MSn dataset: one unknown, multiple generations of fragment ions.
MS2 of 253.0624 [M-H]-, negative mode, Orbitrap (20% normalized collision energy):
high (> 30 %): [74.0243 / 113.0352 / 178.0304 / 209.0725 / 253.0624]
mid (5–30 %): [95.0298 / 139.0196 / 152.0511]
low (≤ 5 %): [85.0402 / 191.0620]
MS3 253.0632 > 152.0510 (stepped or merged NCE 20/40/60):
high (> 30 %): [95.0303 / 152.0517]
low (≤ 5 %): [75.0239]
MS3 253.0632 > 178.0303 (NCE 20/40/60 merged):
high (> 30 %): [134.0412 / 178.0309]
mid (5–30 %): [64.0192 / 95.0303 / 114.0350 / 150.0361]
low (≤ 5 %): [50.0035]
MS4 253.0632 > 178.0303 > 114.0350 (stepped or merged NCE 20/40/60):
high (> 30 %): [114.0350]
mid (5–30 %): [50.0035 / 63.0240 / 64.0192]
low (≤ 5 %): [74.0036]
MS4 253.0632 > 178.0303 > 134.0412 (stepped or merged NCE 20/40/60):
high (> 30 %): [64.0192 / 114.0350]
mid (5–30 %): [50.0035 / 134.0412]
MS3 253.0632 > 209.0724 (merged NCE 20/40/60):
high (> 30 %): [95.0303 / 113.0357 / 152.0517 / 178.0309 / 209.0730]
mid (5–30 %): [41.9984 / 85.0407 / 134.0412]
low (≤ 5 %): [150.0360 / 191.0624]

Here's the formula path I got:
C11H10FN2O4- -(C2H5NO2)-> C9H5FNO2- -(CHFO2)-> C8H4N-
C11H10FN2O4- -(C2H5NO2)-> C9H5FNO2- -(CO2)-> C8H5FN-
C11H10FN2O4- -(CO2)-> C10H10FN2O2-
1. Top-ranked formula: C11H11FN2O4
2. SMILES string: O=C(O)CNC(=O)CNC(=O)c1ccc(F)cc1
